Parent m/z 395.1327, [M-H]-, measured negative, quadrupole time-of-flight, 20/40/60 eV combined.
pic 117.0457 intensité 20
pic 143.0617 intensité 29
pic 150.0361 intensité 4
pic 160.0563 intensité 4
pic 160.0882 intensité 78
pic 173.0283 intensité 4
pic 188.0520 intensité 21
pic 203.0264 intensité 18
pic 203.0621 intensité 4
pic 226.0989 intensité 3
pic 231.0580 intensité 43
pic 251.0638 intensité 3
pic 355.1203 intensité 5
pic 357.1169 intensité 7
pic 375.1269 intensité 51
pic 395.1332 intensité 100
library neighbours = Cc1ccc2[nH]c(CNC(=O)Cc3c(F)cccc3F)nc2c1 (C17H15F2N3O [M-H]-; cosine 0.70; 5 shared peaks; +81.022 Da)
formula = C21H18F2N4O2
precursor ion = C21H17F2N4O2-
fragments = 375.1269 C21H16FN4O2-; 231.0580 C12H8FN2O2-; 160.0882 C9H10N3-
smiles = CC(NC(=O)CCc1ncc(-c2c(F)cccc2F)o1)c1nc2ccccc2[nH]1
